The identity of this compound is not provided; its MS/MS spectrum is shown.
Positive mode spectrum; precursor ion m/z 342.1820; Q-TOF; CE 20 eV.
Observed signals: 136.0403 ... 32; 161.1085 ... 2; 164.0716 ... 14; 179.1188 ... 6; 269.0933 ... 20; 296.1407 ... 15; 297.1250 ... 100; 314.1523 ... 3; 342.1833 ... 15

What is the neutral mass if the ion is [M+H]+? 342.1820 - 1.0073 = 341.1747 Da.
Candidates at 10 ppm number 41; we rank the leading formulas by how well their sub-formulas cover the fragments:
C12H23N9OS +0.3 ppm, 100%
C19H23N3O3 +2.3 ppm, 100%
C14H24ClN7O +4.8 ppm, 100%
C13H24N7O2P +5.3 ppm, 98%
C13H29Cl2N5O -0.6 ppm, 78%
Equal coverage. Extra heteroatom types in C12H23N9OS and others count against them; C19H23N3O3 stands (+2.3 ppm, RDBE 10).
Subformula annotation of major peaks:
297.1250 C17H17N2O3+, loss of dimethylamine or ethylamine (C2H7N)
296.1407 C17H18N3O2+, loss of ethanol (C2H6O)
269.0933 C15H13N2O3+, loss of C4H11N
164.0716 C9H10NO2+, loss of C10H14N2O
136.0403 C7H6NO2+, loss of C12H18N2O
Substructure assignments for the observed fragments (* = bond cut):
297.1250 *C(=O)c1ccc(C)c(NC(=O)c2ccc(C)nc2OCC)c1
296.1407 *c1nc(C)ccc1C(=O)Nc1cc(C(=O)NCC)ccc1C
269.0933 *Oc1nc(C)ccc1C(=O)Nc1cc(C(*)=O)ccc1C
164.0716 *C(=O)c1ccc(C)nc1OCC
So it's CCNC(=O)c1ccc(C)c(NC(=O)c2ccc(C)nc2OCC)c1, which fits C19H23N3O3.
